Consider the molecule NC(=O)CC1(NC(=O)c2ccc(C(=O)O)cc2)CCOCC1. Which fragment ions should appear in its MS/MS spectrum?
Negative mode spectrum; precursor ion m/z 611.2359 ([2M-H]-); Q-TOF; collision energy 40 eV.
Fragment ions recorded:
110.0600 27 C6H8NO-
120.0450 87 C7H6NO-
164.0354 61 C8H6NO3-
172.0763 37 C11H10NO-
261.1235 35 C14H17N2O3-
305.1140 999 C15H17N2O5-
Ion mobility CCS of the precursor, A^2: 249.9
